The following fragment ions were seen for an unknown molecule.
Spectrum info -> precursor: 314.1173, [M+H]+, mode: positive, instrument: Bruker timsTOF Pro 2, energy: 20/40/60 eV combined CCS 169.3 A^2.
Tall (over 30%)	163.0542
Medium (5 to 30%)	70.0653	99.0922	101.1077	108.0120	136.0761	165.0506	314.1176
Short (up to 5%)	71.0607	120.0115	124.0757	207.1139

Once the [M+H]+ adduct is accounted for, M = 314.1173 - 1.0073 = 313.1100 Da.
Taking C13H19N3O4S from the 47 candidates at 10 ppm (+1.3 ppm error, RDBE 6).
Formulas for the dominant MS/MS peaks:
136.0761 C8H10NO+, loss of C5H10N2O3S
108.0120 C2H6NO2S+, loss of C11H14N2O2
101.1077 C5H13N2+, loss of C8H7NO4S
99.0922 C5H11N2+, loss of C8H9NO4S
71.0607 C3H7N2+, loss of C10H13NO4S
70.0653 C4H8N+, loss of C9H12N2O4S
Fragments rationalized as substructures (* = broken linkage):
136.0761 *CC(=O)Nc1ccc(*)cc1
108.0120 *CN(C)S(*)(=O)=O
70.0653 *CCCN(*)C
The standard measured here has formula C13H19N3O4S and structure COc1ccc(NC(=O)CN2CCCN(C)S2(=O)=O)cc1.
